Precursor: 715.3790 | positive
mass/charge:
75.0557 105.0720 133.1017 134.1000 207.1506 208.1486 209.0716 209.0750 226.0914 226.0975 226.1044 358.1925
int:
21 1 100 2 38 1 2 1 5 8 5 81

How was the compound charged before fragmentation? [2M+H]+
Monoisotopic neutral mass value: 357.1853
Which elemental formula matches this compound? C20H24FN3O2
Best-matching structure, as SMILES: Cc1ccc(C)c(C(C)NC(=O)CNC(=O)NCc2ccc(F)cc2)c1
MS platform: Bruker timsTOF Pro 2
CE: 20/40/60 eV combined
Collision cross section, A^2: 261.2
